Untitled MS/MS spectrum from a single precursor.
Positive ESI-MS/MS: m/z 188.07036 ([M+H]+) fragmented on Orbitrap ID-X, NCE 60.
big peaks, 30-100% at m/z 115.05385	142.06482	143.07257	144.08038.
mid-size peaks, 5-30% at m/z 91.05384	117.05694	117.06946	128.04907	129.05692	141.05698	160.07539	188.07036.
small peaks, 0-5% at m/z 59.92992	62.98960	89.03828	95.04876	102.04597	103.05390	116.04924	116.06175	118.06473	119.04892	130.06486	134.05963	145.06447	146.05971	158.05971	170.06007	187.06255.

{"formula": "C11H9NO2", "smiles": "Cc1ccc(C(=O)O)c2cccnc12"}
